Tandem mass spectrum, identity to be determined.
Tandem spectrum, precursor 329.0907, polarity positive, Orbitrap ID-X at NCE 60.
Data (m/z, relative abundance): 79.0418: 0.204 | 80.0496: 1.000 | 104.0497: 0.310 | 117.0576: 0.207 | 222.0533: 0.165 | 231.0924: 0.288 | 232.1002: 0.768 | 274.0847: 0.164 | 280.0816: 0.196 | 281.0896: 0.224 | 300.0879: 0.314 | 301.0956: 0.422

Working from [M+H]+: M = 329.0907 - 1.0073 = 328.0834 Da.
Searched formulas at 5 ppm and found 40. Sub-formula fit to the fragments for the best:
C8H12F4N8S -2.3 ppm, 79%
C18H11F3N2O +3.3 ppm, 100%
C18H14F2N2S -3.5 ppm, 75%
C8H9F5N8O +4.5 ppm, 100%
Tie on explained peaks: C18H11F3N2O vs C8H9F5N8O. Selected C18H11F3N2O at +3.3 ppm, RDBE 13.
Reading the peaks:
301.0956 C17H12F3N2+, loss of carbon monoxide (CO)
300.0879 C17H11F3N2+, loss of CHO
232.1002 C16H12N2+, loss of C2F3O
222.0533 C12H7F3N+, loss of C6H5NO
104.0497 C7H6N+, loss of C11H6F3NO
80.0496 C5H6N+, loss of C13H6F3NO
79.0418 C5H5N+, loss of C13H7F3NO
Identified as O=C(C=Cc1ccc2ccc(C(F)(F)F)cc2n1)c1ccncc1 (molecular formula C18H11F3N2O).
